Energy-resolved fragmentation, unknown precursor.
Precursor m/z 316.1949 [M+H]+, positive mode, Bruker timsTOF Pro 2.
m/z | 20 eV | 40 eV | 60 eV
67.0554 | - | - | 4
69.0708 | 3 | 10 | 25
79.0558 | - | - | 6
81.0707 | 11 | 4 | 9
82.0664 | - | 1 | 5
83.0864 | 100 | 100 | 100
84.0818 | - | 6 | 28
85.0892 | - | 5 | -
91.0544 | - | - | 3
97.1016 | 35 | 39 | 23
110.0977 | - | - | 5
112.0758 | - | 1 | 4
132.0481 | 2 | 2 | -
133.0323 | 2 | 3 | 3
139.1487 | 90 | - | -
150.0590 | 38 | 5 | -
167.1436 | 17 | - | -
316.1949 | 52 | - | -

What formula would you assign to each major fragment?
167.1436 C11H19O+; 150.0590 C5H12NO2S+; 139.1487 C10H19+; 97.1016 C7H13+; 84.0818 C5H10N+; 83.0864 C6H11+; 81.0707 C6H9+; 69.0708 C5H9+
Give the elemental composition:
C16H29NO3S
Give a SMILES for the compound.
CCCCC1CCC(C(=O)NCCC2CS(=O)(=O)C2)CC1
